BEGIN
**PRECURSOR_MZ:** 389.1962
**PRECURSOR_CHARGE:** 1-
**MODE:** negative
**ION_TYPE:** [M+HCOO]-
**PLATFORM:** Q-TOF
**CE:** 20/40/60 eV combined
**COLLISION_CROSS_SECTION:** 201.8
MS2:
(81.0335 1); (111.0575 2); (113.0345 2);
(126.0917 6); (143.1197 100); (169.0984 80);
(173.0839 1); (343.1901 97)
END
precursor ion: C18H25N6O4-
fragments: 343.1901 C17H23N6O2-, 169.0984 C8H13N2O2-, 143.1197 C7H15N2O-, 126.0917 C7H12NO-
formula: C17H24N6O2
rdbe: 9
groups: amide, urea, pyridine, pyrazole
smiles: CC(NC(=O)Nc1cnn(Cc2ccccn2)c1)C(=O)NC(C)(C)C
